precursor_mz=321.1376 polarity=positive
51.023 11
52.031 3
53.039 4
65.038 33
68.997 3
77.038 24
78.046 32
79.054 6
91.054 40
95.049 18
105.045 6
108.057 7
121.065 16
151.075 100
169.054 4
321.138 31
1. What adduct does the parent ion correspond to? [M+H]+
2. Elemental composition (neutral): C15H20N4O2S
3. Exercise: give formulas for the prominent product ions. 151.075 C9H11O2+; 121.065 C8H9O+; 95.049 C6H7O+; 91.054 C7H7+; 78.046 C6H6+; 77.038 C6H5+; 65.038 C5H5+; 51.023 C4H3+
4. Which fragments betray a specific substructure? 91.054 = benzyl/tropylium; 77.038 = phenyl
5. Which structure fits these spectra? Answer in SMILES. COc1cc(CN2CCN(c3cnsn3)CC2)cc(OC)c1
6. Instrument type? Orbitrap ID-X, MSn scans merged into one pseudo-MS2
7. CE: stepped or merged NCE 20/30/40/60
